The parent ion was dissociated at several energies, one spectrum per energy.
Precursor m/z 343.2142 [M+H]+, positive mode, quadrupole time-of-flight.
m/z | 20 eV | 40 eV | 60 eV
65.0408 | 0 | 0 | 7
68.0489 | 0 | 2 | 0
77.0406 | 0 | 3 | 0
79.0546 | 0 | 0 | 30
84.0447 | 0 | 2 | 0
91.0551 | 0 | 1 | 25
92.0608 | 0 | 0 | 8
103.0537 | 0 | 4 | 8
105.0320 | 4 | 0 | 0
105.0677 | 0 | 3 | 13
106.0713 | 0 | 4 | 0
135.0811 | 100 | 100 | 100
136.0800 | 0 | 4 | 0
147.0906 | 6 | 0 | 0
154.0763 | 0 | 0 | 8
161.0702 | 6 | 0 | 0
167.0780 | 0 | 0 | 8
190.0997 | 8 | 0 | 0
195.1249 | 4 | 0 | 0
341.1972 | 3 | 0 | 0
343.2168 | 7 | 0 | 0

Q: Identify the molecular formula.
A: C19H26N4O2
Q: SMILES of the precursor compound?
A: COc1ccc(CNC2CCC(=O)N(C)C2c2ccnn2C)c(C)c1
